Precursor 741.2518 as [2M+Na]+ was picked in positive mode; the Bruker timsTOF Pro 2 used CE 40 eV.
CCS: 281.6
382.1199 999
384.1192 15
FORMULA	C18H21N3O3S
FRAGMENTS	382.1199 C18H21N3NaO3S+
RDBE	10
